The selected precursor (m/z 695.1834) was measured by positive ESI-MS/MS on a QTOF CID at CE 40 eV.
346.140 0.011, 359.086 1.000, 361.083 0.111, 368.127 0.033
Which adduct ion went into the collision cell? [2M+Na]+. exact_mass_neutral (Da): 336.0966. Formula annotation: C16H20N2O2S2.
